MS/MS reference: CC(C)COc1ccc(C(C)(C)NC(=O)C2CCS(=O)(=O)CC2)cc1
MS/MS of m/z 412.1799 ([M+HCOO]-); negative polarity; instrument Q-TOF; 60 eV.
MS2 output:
#peak_mz	I	Ion
302.2124	25	C19H28NO2-
294.0760	8
274.1809	30	C17H24NO2-
230.1185	100	C14H16NO2-
203.0863	3
149.0969	6	C10H13O-
134.0605	78
133.0665	6	C9H9O-
112.0759	19	C6H10NO-
111.0830	8	C7H11O-
108.0430	10
93.0333	32	C6H5O-
92.0258	8	C6H4O-
63.9616	25	O2S-
CCS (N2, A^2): 219.3
